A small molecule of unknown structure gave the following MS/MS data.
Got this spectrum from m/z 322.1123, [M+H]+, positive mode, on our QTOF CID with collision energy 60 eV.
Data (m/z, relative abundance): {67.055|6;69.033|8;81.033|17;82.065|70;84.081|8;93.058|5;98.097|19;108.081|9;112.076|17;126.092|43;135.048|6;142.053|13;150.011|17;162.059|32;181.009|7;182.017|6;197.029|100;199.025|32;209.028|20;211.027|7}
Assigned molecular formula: C16H17ClFN3O
2D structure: CN1CCC(CNc2ccnc3c(F)cc(Cl)cc23)CC1=O
